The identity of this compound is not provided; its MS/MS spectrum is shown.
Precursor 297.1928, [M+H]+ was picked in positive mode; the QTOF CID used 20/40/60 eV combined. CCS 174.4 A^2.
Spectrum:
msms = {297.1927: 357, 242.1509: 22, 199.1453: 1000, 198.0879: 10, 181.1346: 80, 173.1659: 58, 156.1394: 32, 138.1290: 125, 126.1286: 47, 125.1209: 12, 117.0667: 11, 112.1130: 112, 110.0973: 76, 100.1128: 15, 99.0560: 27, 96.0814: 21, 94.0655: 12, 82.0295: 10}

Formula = C14H24N4O3
Smiles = Cc1cc(NC(=O)NCC(O)CN2CCC(C)CC2)on1
